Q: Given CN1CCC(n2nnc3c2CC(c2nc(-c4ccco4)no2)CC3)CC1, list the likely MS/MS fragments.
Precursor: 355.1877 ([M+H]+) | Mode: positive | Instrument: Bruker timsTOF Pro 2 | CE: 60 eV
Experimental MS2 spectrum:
strong (>30%): 98.0966 70.0652
medium (5-30%): 91.0537 148.1131 96.0805
weak (<5%): 82.0655 94.0652 77.0382 83.0726 146.0975 106.0650 120.0800
CCS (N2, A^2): 182.1
